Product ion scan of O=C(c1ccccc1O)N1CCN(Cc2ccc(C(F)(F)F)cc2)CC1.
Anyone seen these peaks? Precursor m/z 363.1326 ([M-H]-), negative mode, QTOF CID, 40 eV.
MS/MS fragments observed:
92.0268	83	C6H4O-
93.0354	407
118.0297	236	C7H4NO-
121.0299	80	C7H5O2-
136.0404	999	C7H6NO2-
145.0272	90	C7H4F3-
159.0426	156	C8H6F3-
162.0560	371	C9H8NO2-
164.0713	62	C9H10NO2-
180.0627	92	C10H8F2N-
186.0527	197	C9H7F3N-
186.0795	101	C11H10N2O-
275.0567	140
276.0601	80
294.0755	696
363.1340	646	C19H18F3N2O2-
